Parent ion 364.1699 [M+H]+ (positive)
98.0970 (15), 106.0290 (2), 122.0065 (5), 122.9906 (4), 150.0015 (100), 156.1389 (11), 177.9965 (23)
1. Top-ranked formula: C18H25N3O3S
2. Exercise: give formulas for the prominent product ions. 177.9965 C8H4NO2S+, 150.0015 C7H4NOS+, 98.0970 C6H12N+
3. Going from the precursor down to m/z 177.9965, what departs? C10H22N2O
4. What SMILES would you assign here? CC(O)CN1CCC(CN(C)C(=O)c2cnc(-c3ccco3)s2)CC1
5. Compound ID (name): 2-(furan-2-yl)-N-{[1-(2-hydroxypropyl)piperidin-4-yl]methyl}-N-methyl-1,3-thiazole-5-carboxamide
6. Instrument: Bruker timsTOF Pro 2
7. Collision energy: 60 eV
8. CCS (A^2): 187.4
